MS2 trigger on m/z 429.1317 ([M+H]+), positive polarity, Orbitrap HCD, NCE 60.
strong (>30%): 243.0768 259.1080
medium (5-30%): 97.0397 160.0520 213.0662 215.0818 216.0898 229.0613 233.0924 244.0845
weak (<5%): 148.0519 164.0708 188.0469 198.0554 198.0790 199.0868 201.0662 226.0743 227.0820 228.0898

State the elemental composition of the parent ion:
C21H22ClN4O4+
m/z 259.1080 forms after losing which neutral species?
C7H7ClN2O
Assigned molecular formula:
C21H21ClN4O4
SMILES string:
COc1ccc(-c2ccc(=O)n(CCNC(=O)Nc3ccccc3Cl)n2)cc1OC
